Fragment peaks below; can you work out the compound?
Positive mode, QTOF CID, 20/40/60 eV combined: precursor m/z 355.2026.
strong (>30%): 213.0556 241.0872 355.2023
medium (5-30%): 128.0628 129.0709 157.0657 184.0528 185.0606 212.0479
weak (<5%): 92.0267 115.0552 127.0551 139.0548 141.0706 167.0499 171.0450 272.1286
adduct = [M+H]+
neutral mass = 354.1943
precursor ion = C21H27N2O3+
formula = C21H26N2O3
rdbe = 10
smiles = CCOc1ccccc1Oc1ccccc1C(=O)N1CCC(NC)CC1
